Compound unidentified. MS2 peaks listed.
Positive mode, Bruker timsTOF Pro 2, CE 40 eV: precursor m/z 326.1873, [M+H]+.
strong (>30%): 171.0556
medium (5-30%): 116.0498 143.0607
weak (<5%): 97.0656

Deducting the [M+H]+ adduct from the precursor gives 326.1873 - 1.0073 = 325.1800 Da.
Considering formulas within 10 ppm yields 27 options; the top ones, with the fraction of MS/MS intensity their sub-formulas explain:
C17H28NO3P -2.0 ppm, 100%
C18H28ClNO2 -2.6 ppm, 93%
C19H23N3O2 +3.1 ppm, 100%
C9H21F2N9O2 +4.3 ppm, 78%
C14H24ClN7 +5.7 ppm, 85%
Fragment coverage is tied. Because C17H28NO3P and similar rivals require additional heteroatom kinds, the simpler C19H23N3O2 is chosen (+3.1 ppm; RDBE 10).
Product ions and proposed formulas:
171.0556 C10H7N2O+, loss of C9H17NO
143.0607 C9H7N2+, loss of C10H17NO2
116.0498 C8H6N+, loss of C11H18N2O2
Which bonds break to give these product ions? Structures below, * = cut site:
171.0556 *C(=O)c1ccc(-n2cccn2)cc1
143.0607 *c1ccc(-n2cccn2)cc1
The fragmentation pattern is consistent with n1cccn1-c1ccc(C(=O)NC2C3CCCOC3C2(C)C)cc1, formula C19H23N3O2.
